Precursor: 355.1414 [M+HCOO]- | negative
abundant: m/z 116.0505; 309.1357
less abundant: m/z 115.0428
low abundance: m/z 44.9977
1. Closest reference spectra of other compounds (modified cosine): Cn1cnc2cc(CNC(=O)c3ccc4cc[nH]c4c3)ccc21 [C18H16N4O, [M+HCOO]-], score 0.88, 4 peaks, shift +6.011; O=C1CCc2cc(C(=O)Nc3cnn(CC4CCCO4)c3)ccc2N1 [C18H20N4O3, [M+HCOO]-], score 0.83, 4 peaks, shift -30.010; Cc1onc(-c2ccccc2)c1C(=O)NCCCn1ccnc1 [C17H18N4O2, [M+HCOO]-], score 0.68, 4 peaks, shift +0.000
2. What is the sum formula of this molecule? C17H18N4O2
3. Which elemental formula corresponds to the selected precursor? C18H19N4O4-
4. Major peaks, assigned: 309.1357 C17H17N4O2-, 116.0505 C8H6N-, 115.0428 C8H5N-
5. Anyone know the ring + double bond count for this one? 11
6. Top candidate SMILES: O=C(Nc1cnn(CC2CCCO2)c1)c1ccc2[nH]ccc2c1
7. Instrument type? Orbitrap ID-X, MSn scans merged into one pseudo-MS2
8. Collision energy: stepped or merged NCE 15/20/40/60
